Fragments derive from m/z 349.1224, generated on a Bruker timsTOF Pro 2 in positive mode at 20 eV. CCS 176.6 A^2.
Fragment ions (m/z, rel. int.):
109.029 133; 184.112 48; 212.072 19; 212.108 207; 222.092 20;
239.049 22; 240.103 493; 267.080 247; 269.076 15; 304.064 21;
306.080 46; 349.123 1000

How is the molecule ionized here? [M+H]+. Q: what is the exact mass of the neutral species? 348.1144. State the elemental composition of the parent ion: C17H21N2O4S+. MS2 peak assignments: 267.080 C12H15N2O3S+, 240.103 C15H14NO2+, 212.108 C14H14NO+. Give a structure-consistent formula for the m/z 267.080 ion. C12H15N2O3S+. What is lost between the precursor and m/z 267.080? C5H6O. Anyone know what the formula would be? C17H20N2O4S. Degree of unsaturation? 9. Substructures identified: amide; sulfonamide; benzene ring; furan. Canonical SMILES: Cc1occc1C(=O)N1CCCc2ccc(S(=O)(=O)N(C)C)cc21. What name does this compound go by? N,N-dimethyl-1-(2-methylfuran-3-carbonyl)-1,2,3,4-tetrahydroquinoline-7-sulfonamide.
